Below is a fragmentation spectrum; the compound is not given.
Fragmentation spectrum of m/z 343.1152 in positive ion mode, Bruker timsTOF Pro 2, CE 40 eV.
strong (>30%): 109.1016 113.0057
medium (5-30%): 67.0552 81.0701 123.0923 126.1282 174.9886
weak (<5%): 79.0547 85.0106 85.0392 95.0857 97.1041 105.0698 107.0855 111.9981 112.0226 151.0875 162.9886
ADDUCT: [M+H]+
NEUTRAL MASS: 342.1072
PRECURSOR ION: C15H23N2O3S2+
FRAGMENTS: 174.9886 C6H7O2S2+; 126.1282 C8H16N+; 123.0923 C7H11N2+; 109.1016 C8H13+; 107.0855 C8H11+; 81.0701 C6H9+; 79.0547 C6H7+; 67.0552 C5H7+
FORMULA: C15H22N2O3S2
RDBE: 6
GROUPS: urea; thiophene
SMILES: CS(=O)(=O)c1ccc(CNC(=O)NCC2CCCC23CC3)s1
NAME: 1-[(5-methanesulfonylthiophen-2-yl)methyl]-3-({spiro[2.4]heptan-4-yl}methyl)urea
